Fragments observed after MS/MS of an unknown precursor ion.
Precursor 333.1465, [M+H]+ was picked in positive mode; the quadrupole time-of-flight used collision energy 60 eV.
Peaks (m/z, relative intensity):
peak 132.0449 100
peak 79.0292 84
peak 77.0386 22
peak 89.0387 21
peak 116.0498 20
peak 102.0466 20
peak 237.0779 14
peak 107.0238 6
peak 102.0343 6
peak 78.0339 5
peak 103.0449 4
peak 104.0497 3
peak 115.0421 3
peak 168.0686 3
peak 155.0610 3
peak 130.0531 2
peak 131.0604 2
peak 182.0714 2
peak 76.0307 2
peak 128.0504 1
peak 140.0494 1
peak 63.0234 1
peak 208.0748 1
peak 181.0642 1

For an [M+H]+ ion, the uncharged species has mass 333.1465 - 1.0073 = 332.1392 Da.
10 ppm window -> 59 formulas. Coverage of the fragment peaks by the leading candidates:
C10H18ClFN10 +1.1 ppm, 95%
C15H17FN6O2 -1.4 ppm, 94%
C18H16N6O +2.0 ppm, 96%
C10H20N8O3S +4.0 ppm, 96%
Tied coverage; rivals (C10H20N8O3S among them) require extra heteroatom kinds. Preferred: C18H16N6O, +2.0 ppm, RDBE 14.
Main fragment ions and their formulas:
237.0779 C13H9N4O+, loss of C5H8N2
89.0387 C7H5+, loss of C11H12N6O
79.0292 C4H3N2+, loss of C14H14N4O
78.0339 C5H4N+, loss of C13H13N5O
77.0386 C6H5+, loss of C12H12N6O; phenyl
Fragments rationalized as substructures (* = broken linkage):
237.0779 *Cc1cccc(-c2noc(-c3cnccn3)n2)c1
89.0387 *Cc1cccc(*)c1
79.0292 *c1cnccn1
77.0386 *c1cccc(*)c1
The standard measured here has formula C18H16N6O and structure Cc1cc(C)n(Cc2cccc(-c3noc(-c4cnccn4)n3)c2)n1.
A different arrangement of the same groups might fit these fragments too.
